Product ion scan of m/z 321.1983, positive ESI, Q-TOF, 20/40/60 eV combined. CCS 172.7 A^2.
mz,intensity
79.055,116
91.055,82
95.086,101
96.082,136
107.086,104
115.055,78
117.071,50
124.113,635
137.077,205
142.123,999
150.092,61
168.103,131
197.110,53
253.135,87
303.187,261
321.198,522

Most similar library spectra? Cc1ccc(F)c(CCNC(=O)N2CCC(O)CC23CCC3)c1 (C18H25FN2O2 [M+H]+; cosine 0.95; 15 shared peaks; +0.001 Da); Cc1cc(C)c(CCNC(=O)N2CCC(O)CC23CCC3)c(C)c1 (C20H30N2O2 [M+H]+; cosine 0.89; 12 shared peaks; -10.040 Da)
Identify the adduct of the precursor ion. [M+H]+
Formula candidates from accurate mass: C18H25FN2O2 (+3.2 ppm), C16H33O2PS (-8.9 ppm), C23H25F (-9.4 ppm); 21 CHNOPSFCl formulas within 10 ppm
Which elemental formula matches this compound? C18H25FN2O2
Mass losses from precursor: H2O (water) to 303.187
What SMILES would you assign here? C1CC2(C1)CC(O)CCN2C(=O)NCCc1ccc(F)cc1C
